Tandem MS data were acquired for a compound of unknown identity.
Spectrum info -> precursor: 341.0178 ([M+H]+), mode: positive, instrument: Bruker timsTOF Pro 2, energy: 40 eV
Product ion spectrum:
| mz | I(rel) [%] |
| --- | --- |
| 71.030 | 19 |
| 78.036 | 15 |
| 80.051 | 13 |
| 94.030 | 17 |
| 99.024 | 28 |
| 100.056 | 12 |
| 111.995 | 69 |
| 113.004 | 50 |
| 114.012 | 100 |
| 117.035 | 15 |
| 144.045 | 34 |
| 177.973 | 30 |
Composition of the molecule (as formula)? C11H11ClF2N2O4S
Connectivity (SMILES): O=C(O)C1CN(S(=O)(=O)c2cncc(Cl)c2)CCC1(F)F
